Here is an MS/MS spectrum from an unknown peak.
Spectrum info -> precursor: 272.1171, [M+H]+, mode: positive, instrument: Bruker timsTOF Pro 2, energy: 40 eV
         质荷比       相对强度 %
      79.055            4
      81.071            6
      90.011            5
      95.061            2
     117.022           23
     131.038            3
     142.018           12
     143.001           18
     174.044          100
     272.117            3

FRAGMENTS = 174.044 C6H9ClN3O+; 143.001 C5H4ClN2O+; 142.018 C5H5ClN3+; 117.022 C4H6ClN2+; 81.071 C6H9+; 79.055 C6H7+
FORMULA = C12H18ClN3O2
RDBE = 5
GROUPS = alcohol, methoxy, aniline nitrogen, pyrimidine, aryl chloride
SMILES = CN(CC1(O)CCCC1)c1nc(OC)ncc1Cl
